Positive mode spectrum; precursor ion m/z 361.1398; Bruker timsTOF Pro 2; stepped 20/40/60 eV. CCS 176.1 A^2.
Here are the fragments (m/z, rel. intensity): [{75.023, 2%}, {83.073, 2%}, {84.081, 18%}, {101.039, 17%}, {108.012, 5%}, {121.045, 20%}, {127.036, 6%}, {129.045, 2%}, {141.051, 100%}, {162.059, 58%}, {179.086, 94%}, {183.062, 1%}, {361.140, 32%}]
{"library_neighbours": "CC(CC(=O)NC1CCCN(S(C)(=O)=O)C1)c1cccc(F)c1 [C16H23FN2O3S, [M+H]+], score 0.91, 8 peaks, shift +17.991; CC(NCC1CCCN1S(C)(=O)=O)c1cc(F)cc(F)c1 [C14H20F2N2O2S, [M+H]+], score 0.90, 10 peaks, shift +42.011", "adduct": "[M+H]+", "formula": "C16H22F2N2O3S", "fragments": "162.059 C6H12NO2S+; 141.051 C8H7F2+; 121.045 C8H6F+", "diagnostic_ions": "84.081 = tetrahydropyridinium (piperidine type)", "groups": "amide; sulfonamide; benzene ring; piperidine; aryl fluoride", "smiles": "CC(CC(=O)NC1CCCN(S(C)(=O)=O)C1)c1ccc(F)cc1F", "name": "3-(2,4-difluorophenyl)-N-(1-methanesulfonylpiperidin-3-yl)butanamide"}
